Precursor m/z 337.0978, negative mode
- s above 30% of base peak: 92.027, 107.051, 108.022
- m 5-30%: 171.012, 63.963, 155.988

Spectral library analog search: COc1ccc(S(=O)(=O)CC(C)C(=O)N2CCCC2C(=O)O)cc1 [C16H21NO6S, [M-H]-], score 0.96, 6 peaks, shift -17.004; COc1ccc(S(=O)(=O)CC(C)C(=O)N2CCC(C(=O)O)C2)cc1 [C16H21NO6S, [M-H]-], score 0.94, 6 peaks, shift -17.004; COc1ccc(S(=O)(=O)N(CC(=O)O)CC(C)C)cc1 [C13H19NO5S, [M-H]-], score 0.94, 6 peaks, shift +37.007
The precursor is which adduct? [M-H]-
Elemental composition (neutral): C14H18N4O4S
What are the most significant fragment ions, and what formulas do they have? 171.012 C7H7O3S-; 107.051 C7H7O-; 63.963 O2S-
Top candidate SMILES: COc1ccc(S(=O)(=O)Nc2c(C(C)C)n[nH]c2C(N)=O)cc1
Which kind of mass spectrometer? Bruker timsTOF Pro 2
Collision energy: 60 eV
CCS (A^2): 174.7
